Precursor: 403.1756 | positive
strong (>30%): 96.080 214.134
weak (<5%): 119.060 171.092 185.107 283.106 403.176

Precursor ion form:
[M+H]+
Candidate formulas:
C23H25ClF2N2 (+2.2 ppm), C21H21F3N4O (+3.9 ppm), C17H28Cl2N6O (-4.6 ppm); 66 CHNOPSFCl formulas within 5 ppm
What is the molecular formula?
C21H21F3N4O
Structure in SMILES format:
FC(F)(F)c1ccccc1NC(=O)CN1CCC(c2nc3ccccc3[nH]2)CC1
MS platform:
Orbitrap ID-X
CE:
NCE 45
